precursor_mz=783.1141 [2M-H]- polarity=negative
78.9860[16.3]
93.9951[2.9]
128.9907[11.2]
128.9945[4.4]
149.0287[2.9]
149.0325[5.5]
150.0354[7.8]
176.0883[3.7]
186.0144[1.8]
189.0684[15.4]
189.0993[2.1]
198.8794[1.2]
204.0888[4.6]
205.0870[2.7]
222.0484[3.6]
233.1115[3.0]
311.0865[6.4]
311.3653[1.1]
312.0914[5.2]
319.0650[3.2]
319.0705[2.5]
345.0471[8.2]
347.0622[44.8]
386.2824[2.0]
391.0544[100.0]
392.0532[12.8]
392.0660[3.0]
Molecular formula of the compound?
C15H18ClFN2O5S
Tentative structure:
CS(=O)(=O)N1CCC(N(CC(=O)O)C(=O)c2ccc(F)cc2Cl)CC1
Which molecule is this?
2-[1-(2-chloro-4-fluorophenyl)-N-(1-methanesulfonylpiperidin-4-yl)formamido]acetic acid
Instrument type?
Bruker timsTOF Pro 2
Collision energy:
60 eV
Collision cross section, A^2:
261.9
